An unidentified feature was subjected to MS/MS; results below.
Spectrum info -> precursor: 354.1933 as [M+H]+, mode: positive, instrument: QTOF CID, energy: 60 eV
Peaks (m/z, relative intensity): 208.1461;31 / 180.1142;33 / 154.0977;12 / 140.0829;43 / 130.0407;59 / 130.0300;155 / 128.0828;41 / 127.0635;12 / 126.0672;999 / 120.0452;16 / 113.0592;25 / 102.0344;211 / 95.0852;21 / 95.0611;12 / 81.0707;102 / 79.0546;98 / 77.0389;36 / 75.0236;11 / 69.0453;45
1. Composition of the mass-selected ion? C19H24N5O2+
2. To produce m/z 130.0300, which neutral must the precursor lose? C11H20N4O
3. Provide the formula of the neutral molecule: C19H23N5O2
4. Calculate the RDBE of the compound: 11
5. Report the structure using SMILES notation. Cn1nc(CC2CCCCC2NC(=O)c2cccc(C#N)c2)n(C)c1=O
6. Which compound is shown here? 3-cyano-N-[(1R,2R)-2-[(1,4-dimethyl-5-oxo-4,5-dihydro-1H-1,2,4-triazol-3-yl)methyl]cyclohexyl]benzamide
